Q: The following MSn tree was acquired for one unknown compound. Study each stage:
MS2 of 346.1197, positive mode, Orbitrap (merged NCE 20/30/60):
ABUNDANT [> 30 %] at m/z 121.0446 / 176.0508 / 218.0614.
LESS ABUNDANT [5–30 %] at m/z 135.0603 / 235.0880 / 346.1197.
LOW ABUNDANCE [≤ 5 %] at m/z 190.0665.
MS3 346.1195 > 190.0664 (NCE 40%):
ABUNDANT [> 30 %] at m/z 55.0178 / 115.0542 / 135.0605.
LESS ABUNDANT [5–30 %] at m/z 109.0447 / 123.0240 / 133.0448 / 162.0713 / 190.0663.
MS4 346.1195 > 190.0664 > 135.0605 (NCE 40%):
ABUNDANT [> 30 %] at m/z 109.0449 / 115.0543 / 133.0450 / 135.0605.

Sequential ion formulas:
C17H17FN3O4+ -(C6H8N2O3)-> C11H9FNO+ -(C2HNO)-> C9H8F+
ADDUCT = [M+H]+
FORMULA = C17H16FN3O4
SMILES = O=C1CCC(NC(=O)CCc2ncc(-c3ccc(F)cc3)o2)C(=O)N1
